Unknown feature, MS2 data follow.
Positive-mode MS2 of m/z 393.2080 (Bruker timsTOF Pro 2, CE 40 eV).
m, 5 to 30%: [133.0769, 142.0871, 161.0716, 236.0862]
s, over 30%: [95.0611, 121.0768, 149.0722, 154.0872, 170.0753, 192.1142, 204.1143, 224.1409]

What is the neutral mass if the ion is [M+H]+? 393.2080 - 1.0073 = 392.2007 Da.
Formula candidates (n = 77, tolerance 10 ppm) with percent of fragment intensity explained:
C15H29FN6O3S +0.3 ppm, 100%
C18H28N6O2S +3.3 ppm, 100%
C20H26F2N4O2 -4.2 ppm, 97%
Result: C18H28N6O2S (+3.3 ppm, RDBE 8). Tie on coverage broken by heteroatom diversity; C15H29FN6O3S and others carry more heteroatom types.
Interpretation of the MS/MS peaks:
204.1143 C11H14N3O+, loss of C7H15N3OS
192.1142 C10H14N3O+, loss of C8H15N3OS
170.0753 C7H12N3S+, loss of C11H17N3O2
154.0872 C8H12NO2+, loss of C10H17N5S
121.0768 C7H9N2+, loss of C11H20N4O2S
With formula C18H28N6O2S, the structure that explains the spectrum is COCCN1C(=O)CC(CNc2nc(C(C)(C)C)ns2)C1c1cnn(C)c1.
